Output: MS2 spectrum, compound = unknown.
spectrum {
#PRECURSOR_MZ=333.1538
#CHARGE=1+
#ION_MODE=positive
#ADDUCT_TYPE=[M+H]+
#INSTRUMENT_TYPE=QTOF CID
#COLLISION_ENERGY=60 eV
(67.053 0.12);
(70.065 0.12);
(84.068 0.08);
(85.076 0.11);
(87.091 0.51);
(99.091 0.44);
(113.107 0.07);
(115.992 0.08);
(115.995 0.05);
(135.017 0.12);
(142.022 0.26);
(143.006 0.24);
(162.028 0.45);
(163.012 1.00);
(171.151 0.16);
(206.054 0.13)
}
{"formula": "C14H19F3N4O2", "smiles": "O=C(c1nc[nH]c1C(F)(F)F)N1CCN(C2CCOCC2)CC1"}
